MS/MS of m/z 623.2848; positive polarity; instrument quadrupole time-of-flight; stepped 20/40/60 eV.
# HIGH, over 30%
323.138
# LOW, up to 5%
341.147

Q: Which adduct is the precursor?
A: [2M+Na]+
Q: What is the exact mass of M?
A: 300.1474
Q: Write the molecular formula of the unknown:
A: C17H20N2O3
Q: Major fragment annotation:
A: 323.138 C17H20N2NaO3+
